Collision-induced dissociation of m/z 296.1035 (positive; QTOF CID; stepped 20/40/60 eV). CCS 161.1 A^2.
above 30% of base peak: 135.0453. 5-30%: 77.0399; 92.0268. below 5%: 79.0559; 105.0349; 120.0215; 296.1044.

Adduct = [M+H]+
Neutral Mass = 295.0957
Fragments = 135.0453 C8H7O2+; 77.0399 C6H5+
Formula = C16H13N3O3
Groups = amide, methoxy, benzene ring
Smiles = COc1ccccc1C(=O)Nc1nonc1-c1ccccc1
